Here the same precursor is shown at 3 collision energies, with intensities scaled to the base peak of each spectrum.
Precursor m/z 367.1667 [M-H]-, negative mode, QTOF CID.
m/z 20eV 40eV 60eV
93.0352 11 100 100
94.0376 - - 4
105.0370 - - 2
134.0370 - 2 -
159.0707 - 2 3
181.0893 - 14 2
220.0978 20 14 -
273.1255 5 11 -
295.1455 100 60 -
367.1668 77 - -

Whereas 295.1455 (C18H19N2O2-) is the most intense fragment under gentle conditions, 93.0352 (C6H5O-) prevails under harsh ones.
Q: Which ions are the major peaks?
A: 295.1455 C18H19N2O2-; 273.1255 C15H17N2O3-; 93.0352 C6H5O-
Q: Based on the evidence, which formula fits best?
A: C21H24N2O4
Q: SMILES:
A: CC(Oc1ccccc1)C(=O)Nc1ccc(CC(=O)N2CCOCC2)cc1
